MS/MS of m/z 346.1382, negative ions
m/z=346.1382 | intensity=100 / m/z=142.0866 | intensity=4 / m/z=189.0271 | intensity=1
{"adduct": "[M-H]-", "candidate_formulas": "C15H20F3N3O3 (-0.6 ppm), C11H26ClN3O7 (-1.3 ppm), C10H24ClF2N7S (-4.5 ppm), C11H22N7O4P (-4.6 ppm); 31 CHNOPSFCl formulas within 5 ppm", "formula": "C15H20F3N3O3", "rdbe": "6", "smiles": "CC1COCC(CO)(CNC(=O)c2ccnc(C(F)(F)F)c2)N1C", "instrument": "Orbitrap ID-X", "collision_energy": "NCE 20%"}
